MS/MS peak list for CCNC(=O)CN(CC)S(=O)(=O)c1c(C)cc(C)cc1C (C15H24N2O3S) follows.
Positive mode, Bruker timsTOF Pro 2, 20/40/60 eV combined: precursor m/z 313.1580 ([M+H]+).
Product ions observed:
[240.1037,2.4] C12H18NO2S+, [193.0653,17.0], [183.0487,5.7] C9H11O2S+, [165.0698,16.2], [122.0281,6.1] C3H8NO2S+, [119.0864,100.0] C9H11+, [117.0704,9.8] C9H9+, [115.0549,4.6], [104.0625,10.1] C8H8+, [103.0551,9.9] C8H7+, [93.0702,3.4], [91.0547,40.7], [79.0546,2.9], [78.0465,2.4], [77.0389,10.4] C6H5+
Ion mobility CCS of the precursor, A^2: 169.9
